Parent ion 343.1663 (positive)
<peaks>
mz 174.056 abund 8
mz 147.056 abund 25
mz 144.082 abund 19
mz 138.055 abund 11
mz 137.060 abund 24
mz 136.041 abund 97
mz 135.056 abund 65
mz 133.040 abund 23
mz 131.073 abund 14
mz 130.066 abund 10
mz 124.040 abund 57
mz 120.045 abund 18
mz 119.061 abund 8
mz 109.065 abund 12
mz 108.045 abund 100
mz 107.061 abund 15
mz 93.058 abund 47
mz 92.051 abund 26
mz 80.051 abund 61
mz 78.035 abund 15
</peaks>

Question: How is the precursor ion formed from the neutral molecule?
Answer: [M+H]+
Question: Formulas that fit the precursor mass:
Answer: C19H22N2O4 (+3.1 ppm), C14H28F2N2OS2 (-6.1 ppm), C24H22O2 (-8.6 ppm), C18H25F2O2P (+8.8 ppm); 55 CHNOPSFCl formulas within 10 ppm
Question: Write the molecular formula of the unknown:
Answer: C19H22N2O4
Question: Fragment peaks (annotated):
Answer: 136.041 C7H6NO2+; 135.056 C7H7N2O+; 124.040 C6H6NO2+; 108.045 C6H6NO+; 80.051 C5H6N+
Question: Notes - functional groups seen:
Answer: carboxylic acid, methoxy, tertiary amine, benzene ring, pyridine
Question: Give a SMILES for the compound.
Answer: COc1ccc2c(c1)OC(C)(C)CN(Cc1ncccc1C(=O)O)C2
Question: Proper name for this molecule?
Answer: 2-[(8-methoxy-2,2-dimethyl-2,3,4,5-tetrahydro-1,4-benzoxazepin-4-yl)methyl]pyridine-3-carboxylic acid
Question: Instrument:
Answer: Bruker timsTOF Pro 2
Question: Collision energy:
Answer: 60 eV
Question: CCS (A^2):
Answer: 179.5
